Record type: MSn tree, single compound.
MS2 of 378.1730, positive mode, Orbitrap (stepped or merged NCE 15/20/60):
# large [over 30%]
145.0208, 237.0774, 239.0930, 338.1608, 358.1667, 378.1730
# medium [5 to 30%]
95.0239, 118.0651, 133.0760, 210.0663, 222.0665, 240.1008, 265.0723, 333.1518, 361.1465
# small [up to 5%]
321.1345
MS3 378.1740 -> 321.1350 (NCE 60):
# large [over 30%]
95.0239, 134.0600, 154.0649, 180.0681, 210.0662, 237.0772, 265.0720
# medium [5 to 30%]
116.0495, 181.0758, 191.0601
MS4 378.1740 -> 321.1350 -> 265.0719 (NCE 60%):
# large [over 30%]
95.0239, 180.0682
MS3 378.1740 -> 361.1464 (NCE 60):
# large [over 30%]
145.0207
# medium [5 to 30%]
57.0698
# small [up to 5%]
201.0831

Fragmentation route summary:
C18H22F2N5O2+ -(F2H5N)-> C18H17N4O2+ -(C4H8)-> C14H9N4O2+
C18H22F2N5O2+ -(H3N)-> C18H19F2N4O2+
ADDUCT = [M+H]+
FORMULA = C18H21F2N5O2
SMILES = C(C)(C)Cn1ncc(C(=O)Nc2ccc3c(c2)CCN3C(N)=O)c1C(F)F
